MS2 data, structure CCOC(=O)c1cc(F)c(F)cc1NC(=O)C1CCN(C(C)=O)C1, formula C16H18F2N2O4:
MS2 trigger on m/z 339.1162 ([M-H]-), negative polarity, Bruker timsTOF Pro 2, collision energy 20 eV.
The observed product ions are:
| m/z | rel. int. | ion |
|---|---|---|
| 339.117 | 100 | C16H17F2N2O4- |
| 251.064 | 27 | C12H9F2N2O2- |
| 249.085 | 19 | C13H11F2N2O- |
| 293.075 | 16 | C14H11F2N2O3- |
| 207.074 | 12 | C11H9F2N2- |
| 297.106 | 10 | C14H15F2N2O3- |
| 233.054 | 6 | C12H7F2N2O- |
| 311.085 | 5 | C14H13F2N2O4- |
| 267.097 | 3 | C13H13F2N2O2- |
